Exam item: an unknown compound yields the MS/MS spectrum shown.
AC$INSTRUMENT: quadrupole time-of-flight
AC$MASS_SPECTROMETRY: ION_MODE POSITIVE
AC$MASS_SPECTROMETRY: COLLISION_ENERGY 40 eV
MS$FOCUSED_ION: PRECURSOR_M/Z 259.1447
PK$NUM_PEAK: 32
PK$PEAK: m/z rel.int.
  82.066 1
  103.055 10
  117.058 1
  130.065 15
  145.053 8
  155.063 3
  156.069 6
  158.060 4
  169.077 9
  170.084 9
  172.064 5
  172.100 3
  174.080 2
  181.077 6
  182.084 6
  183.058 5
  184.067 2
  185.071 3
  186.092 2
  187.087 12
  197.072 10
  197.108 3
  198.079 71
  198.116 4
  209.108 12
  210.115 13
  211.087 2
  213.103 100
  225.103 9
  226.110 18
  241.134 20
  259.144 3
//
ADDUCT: [M+H]+
FORMULA: C15H18N2O2
SMILES: COc1cccc2c(N3CCCC(O)C3)nccc12
